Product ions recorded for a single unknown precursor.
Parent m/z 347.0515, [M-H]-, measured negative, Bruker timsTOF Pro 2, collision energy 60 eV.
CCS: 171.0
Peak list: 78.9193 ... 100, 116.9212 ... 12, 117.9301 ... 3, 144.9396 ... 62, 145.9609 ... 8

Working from [M-H]-: M = 347.0515 + 1.0073 = 348.0588 Da.
Elemental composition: C15H17BrN4O, +0.6 ppm, RDBE 9.
Candidate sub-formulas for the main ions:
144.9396 C3H2BrN2-, loss of C12H14N2O
78.9193 Br-, loss of C15H16N4O; bromide
Substructure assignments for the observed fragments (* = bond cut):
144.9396 *c1c(Br)cnn1*
The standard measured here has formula C15H17BrN4O and structure n1(CC)ncc(Br)c1C(=O)NC(c1cccnc1)C1CC1.
